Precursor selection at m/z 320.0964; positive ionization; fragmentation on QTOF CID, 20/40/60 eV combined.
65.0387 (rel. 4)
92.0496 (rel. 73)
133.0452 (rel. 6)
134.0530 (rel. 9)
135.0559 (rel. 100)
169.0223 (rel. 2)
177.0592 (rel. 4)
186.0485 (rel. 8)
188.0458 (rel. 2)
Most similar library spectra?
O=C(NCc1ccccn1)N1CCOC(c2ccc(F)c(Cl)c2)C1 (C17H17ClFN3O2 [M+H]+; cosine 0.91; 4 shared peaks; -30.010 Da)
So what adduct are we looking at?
[M+H]+
Formulas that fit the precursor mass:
C16H15ClFN3O (+1.1 ppm), C11H18ClN5O2S (+6.7 ppm), C17H10FN5O (+6.8 ppm), C19H11F2N3 (-9.3 ppm), C7H16F3N7S2 (+9.6 ppm); 55 CHNOPSFCl formulas within 10 ppm
What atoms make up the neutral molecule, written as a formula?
C16H15ClFN3O
Compound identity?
5-chloro-7-fluoro-N-[(pyridin-2-yl)methyl]-1,2,3,4-tetrahydroisoquinoline-2-carboxamide
SMILES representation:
O=C(NCc1ccccn1)N1CCc2c(Cl)cc(F)cc2C1
